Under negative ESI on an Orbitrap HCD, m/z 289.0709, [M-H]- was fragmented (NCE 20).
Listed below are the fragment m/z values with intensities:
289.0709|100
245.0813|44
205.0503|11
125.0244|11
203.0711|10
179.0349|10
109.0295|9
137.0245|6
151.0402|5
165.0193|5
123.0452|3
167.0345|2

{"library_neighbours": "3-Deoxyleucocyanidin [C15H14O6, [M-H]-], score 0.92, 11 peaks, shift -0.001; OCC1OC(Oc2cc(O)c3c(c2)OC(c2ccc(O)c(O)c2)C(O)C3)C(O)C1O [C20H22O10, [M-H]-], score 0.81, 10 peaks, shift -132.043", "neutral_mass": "290.0790", "formula": "C15H14O6", "rdbe": "9", "smiles": "OC1Cc2c(O)cc(O)cc2OC1c1ccc(O)c(O)c1", "reported_from": "Camellia sinensis, Vitis vinifera, Malus pumila, Malus domestica, among others"}
